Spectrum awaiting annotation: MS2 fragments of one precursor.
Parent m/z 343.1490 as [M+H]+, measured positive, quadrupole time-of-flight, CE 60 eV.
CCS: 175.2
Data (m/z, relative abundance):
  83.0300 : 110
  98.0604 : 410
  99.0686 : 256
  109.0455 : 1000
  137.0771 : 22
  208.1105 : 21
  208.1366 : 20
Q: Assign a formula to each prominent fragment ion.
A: 109.0455 C7H6F+, 99.0686 C5H9NO+, 98.0604 C5H8NO+
Q: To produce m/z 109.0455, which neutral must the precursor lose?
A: C9H18N2O3S
Q: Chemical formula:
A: C16H23FN2O3S
Q: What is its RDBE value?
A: 6
Q: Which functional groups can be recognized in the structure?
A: amide; tertiary amine; benzene ring; aryl fluoride
Q: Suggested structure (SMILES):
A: CC(Cc1ccccc1F)C(=O)NCCN1CCS(=O)(=O)CC1
